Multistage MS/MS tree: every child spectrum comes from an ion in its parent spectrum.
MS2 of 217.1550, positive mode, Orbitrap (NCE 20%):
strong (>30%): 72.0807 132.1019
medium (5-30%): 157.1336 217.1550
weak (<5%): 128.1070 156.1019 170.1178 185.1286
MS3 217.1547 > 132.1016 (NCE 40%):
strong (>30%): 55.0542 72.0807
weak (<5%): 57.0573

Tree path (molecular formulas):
C10H21N2O3+ -(C4H7NO)-> C6H14NO2+
Adduct: [M+H]+
Molecular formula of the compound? C10H20N2O3
SMILES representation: COC(=O)C(NC(=O)C(C)CN)C(C)C
